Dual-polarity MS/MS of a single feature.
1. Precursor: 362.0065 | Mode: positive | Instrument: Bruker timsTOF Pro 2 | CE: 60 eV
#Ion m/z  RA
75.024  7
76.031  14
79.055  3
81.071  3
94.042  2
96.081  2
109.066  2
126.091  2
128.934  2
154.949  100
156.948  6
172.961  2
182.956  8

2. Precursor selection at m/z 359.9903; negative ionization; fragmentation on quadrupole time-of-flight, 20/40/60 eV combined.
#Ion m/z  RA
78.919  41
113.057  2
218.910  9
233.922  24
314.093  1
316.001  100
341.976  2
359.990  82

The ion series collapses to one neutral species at 360.9992 from 362.0065 as [M+H]+, 360.9976 from 359.9903 as [M-H]-.
1. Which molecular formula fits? C13H16BrNO4S
2. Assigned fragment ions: from the [M+H]+ precursor, 154.949 C6H4Br+; 81.071 C6H9+; 76.031 C6H4+; 75.024 C6H3+
3. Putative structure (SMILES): O=C(O)CCC1CCCN1S(=O)(=O)c1cccc(Br)c1
